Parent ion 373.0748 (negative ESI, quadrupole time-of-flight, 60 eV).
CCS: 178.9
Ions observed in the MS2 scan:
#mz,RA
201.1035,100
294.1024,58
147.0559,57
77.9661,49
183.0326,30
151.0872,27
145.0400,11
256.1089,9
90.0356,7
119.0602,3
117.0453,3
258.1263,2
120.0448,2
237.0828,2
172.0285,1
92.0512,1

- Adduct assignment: [M-H]-
- Elemental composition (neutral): C14H19ClN4O4S
- Precursor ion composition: C14H18ClN4O4S-
- What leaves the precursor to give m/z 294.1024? HNO2S
- Name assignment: N-[4-chloro-3-(methylcarbamoyl)phenyl]-1-sulfamoylpiperidine-4-carboxamide
- Assigned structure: CNC(=O)c1cc(NC(=O)C2CCN(S(N)(=O)=O)CC2)ccc1Cl
